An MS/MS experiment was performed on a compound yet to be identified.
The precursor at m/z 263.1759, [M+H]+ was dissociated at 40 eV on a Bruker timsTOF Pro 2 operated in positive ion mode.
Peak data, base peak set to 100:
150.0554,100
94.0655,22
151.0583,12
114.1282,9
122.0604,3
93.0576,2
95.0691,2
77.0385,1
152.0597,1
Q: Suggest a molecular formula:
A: C15H22N2O2
Q: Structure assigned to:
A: 3-(azocane-1-carbonyl)-4,6-dimethyl-1,2-dihydropyridin-2-one
Q: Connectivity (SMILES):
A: Cc1cc(C)c(C(=O)N2CCCCCCC2)c(=O)[nH]1
